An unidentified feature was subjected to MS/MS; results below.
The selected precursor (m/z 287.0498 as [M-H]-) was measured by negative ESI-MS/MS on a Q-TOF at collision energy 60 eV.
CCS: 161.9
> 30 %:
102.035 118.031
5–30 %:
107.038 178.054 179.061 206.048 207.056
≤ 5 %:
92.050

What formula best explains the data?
C14H12N2O3S
Resolved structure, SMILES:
COc1ccccc1NS(=O)(=O)c1ccc(C#N)cc1
